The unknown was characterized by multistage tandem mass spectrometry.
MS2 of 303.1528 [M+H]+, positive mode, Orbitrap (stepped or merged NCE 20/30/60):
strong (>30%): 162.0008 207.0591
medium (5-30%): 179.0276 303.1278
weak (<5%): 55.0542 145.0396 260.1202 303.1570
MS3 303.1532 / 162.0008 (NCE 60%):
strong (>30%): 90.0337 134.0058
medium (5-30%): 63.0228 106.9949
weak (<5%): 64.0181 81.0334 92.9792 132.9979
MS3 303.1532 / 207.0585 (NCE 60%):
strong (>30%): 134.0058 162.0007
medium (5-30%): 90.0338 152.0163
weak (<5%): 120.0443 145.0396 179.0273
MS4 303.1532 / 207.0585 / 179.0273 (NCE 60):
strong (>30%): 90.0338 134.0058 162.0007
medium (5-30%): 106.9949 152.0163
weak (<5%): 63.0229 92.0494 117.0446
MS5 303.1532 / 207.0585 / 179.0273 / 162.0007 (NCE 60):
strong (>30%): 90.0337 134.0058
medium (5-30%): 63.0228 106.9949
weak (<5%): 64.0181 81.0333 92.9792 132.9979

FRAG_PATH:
C17H23N2OS+, minus C9H19N gives C8H4NOS+
C17H23N2OS+, minus C7H12 gives C10H11N2OS+, minus C2H4 gives C8H7N2OS+, minus H3N gives C8H4NOS+
Q: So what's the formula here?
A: C17H22N2OS
Q: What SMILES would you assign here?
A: CCSc1nc2ccccc2c(=O)n1C1CCC(C)CC1
